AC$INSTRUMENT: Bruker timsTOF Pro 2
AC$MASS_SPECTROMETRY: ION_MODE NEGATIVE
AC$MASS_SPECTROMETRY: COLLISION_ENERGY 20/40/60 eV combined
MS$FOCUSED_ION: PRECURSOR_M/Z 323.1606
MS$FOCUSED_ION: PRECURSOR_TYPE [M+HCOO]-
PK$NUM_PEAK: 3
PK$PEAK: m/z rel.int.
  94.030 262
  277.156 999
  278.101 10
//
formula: C15H22N2O3
rdbe: 6
smiles: CC(C)CC1OCCCC1NC(=O)c1cc[nH]c(=O)c1
